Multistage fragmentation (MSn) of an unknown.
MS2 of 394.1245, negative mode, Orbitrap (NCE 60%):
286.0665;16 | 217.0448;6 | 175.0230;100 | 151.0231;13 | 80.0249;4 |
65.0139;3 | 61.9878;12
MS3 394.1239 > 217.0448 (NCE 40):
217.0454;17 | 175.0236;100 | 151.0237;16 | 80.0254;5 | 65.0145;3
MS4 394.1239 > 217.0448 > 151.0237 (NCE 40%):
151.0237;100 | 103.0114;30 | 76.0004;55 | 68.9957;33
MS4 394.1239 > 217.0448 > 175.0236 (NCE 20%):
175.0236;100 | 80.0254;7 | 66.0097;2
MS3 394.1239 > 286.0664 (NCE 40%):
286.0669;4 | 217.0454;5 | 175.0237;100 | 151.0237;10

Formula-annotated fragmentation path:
C16H15F3N7O2- -(C10H11NO2)-> C6H4F3N6- -(CH2N2)-> C5H2F3N4-
C16H15F3N7O2- -(C7H8O)-> C9H7F3N7O-
1. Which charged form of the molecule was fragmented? [M-H]-
2. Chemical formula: C16H16F3N7O2
3. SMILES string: Cc1nc(C(=O)NC(CO)Cc2ccccc2)nn1-c1n[nH]c(C(F)(F)F)n1
